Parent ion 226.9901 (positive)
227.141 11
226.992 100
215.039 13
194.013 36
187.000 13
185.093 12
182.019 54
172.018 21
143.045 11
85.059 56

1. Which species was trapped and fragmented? [M+Na]+
2. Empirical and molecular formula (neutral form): C7H9O3PS
3. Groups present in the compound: carboxylic acid, thiophene
4. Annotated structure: CP(C)(=O)c1ccc(C(=O)O)s1
5. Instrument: Orbitrap ID-X
6. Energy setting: NCE 15%
